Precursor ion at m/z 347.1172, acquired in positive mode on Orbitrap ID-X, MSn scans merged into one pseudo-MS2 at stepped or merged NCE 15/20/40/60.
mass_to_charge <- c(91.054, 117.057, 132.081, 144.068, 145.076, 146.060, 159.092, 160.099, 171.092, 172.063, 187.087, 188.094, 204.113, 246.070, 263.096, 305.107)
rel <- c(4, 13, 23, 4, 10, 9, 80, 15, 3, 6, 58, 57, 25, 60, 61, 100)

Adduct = [M+H]+
Neutral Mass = 346.1100
Candidate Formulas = C16H18N4O3S (-0.1 ppm), C12H23FO8S (+0.5 ppm), C15H20ClFN2O4 (+1.0 ppm), C10H24Cl2N6OS (-2.9 ppm), C16H21ClF2N2S (+5.0 ppm); 45 CHNOPSFCl formulas within 5 ppm
Formula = C16H18N4O3S
Neutral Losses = C2H2O (ketene) to 305.107
Groups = amide; lactam; thioether; benzene ring
Smiles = CC(=O)N1N=C(NC(C)=O)SC12C(=O)N(C)c1c(C)cc(C)cc12
